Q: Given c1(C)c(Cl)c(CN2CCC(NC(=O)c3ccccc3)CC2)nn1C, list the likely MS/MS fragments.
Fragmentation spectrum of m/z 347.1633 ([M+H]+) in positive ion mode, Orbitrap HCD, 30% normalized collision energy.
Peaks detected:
strong (>30%): 143.037 [C6H8ClN2+]
medium (5-30%): 226.111 [C11H17ClN3+] 347.163 [C18H24ClN4O+] 82.065 [C5H8N+]
weak (<5%): 188.107 [C12H14NO+]
